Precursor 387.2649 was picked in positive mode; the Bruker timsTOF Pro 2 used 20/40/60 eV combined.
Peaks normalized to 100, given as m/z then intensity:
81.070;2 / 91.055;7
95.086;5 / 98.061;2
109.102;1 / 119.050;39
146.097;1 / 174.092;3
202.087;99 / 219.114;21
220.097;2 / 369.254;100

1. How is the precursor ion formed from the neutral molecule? [M+H]+
2. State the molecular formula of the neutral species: C23H34N2O3
3. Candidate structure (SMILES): CC(C)(C)C1CCC(O)(CNC(=O)c2cccc(CN3CCCC3=O)c2)CC1
4. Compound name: N-[(4-tert-butyl-1-hydroxycyclohexyl)methyl]-3-[(2-oxopyrrolidin-1-yl)methyl]benzamide
